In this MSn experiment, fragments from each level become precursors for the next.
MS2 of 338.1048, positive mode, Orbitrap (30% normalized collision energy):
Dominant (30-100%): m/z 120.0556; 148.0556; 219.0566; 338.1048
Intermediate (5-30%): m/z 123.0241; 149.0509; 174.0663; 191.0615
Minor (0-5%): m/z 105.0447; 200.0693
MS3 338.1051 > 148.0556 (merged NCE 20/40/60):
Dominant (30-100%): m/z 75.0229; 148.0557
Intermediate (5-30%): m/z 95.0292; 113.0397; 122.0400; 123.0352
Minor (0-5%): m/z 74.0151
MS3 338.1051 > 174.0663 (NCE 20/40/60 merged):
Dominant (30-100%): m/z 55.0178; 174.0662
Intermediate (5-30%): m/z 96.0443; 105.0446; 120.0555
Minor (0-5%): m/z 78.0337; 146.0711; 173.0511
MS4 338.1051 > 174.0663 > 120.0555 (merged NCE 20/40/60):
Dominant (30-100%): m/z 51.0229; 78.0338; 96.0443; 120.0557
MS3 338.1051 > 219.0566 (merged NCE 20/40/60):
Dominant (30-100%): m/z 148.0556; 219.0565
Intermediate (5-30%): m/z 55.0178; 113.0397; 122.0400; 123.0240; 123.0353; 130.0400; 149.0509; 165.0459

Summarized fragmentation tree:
C17H13FN5O2+ -(C8H5FN2O)-> C9H8N3O+ -(C3H2O)-> C6H6N3+
Question: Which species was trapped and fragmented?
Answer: [M+H]+
Question: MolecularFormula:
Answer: C17H12FN5O2
Question: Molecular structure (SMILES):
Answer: c1cccc(-c2noc(CCc3nnc(-c4ccccc4F)o3)n2)n1
